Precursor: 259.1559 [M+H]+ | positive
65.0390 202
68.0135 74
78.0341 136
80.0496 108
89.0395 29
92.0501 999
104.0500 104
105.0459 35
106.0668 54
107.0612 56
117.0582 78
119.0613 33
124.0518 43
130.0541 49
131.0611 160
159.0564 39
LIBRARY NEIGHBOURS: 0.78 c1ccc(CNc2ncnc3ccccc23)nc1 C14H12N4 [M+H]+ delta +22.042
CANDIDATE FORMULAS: C14H18N4O (+2.2 ppm), C11H19FN4O2 (-2.2 ppm), C9H18F4N4 (+7.2 ppm); 10 CHNOPSFCl formulas within 10 ppm
FORMULA: C14H18N4O
SMILES: CCOc1cc(N(CC)Cc2ccccn2)ncn1
INSTRUMENT: Bruker timsTOF Pro 2
COLLISION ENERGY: 60 eV
CCS: 157.7
